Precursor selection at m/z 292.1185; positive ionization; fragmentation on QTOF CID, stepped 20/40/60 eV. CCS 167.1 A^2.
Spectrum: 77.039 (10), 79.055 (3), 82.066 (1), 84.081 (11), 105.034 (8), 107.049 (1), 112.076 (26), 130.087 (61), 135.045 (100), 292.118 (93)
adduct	[M+H]+
diagnostic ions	135.045 = methylenedioxybenzyl or methoxybenzoyl; 84.081 = tetrahydropyridinium (piperidine type); 77.039 = phenyl
formula	C15H17NO5
groups	carboxylic acid, amide, benzene ring, piperidine
smiles	O=C(O)C1CCN(C(=O)Cc2ccc3c(c2)OCO3)CC1
